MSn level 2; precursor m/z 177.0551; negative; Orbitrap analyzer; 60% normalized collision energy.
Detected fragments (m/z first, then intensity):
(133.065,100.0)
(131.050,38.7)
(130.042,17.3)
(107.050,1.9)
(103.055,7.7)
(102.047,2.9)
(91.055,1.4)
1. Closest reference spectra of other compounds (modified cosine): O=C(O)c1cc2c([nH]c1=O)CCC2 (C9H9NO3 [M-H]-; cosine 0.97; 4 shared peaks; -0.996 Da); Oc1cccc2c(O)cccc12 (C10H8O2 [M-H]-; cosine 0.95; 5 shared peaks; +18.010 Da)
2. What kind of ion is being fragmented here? [M-H]-
3. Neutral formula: C10H10O3
4. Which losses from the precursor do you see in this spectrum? CO2 (carbon dioxide) to 133.065, CH2O2 (formic acid (or H2O + CO)) to 131.050
5. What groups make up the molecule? carboxylic acid; phenol; benzene ring
6. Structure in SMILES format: O=C(O)C1CCc2cccc(O)c21
